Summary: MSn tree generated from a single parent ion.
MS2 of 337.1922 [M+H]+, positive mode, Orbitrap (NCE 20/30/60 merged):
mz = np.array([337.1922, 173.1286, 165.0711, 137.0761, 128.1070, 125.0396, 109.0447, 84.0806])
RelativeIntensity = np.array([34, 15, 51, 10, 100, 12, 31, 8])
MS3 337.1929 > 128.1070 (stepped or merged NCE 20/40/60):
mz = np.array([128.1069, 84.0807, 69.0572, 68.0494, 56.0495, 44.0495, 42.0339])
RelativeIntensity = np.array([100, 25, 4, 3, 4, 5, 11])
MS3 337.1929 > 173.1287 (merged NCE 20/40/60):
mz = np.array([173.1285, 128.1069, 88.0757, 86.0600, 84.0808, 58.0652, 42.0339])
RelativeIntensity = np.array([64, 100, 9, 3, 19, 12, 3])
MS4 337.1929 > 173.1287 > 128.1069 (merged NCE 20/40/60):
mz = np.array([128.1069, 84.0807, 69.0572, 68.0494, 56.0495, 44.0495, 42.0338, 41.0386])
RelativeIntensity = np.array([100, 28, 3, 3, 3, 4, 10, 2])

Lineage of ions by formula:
C18H26FN2O3+ -(C11H12FNO2)-> C7H14NO+
C18H26FN2O3+ -(C10H9FO)-> C8H17N2O2+ -(CH3NO)-> C7H14NO+
FORMULA: C18H25FN2O3
SMILES: CC(C)(C(=O)NC1CCCOc2cc(F)ccc21)N1CCOCC1
